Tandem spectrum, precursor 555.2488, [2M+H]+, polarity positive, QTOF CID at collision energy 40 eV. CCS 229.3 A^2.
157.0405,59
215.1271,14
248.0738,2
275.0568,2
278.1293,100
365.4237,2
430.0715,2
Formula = C17H15N3O
Smiles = O=C(NCCc1ccccc1)c1ccc2nccnc2c1
